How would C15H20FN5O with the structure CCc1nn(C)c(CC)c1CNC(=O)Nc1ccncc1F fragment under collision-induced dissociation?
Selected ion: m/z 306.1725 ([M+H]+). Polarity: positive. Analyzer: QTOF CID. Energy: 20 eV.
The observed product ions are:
113.051 59 C5H6FN2+
139.031 12 C6H4FN2O+
139.124 40 C8H15N2+
151.124 100
168.057 5 C7H7FN3O+
194.129 23 C10H16N3O+
306.173 93 C15H21FN5O+
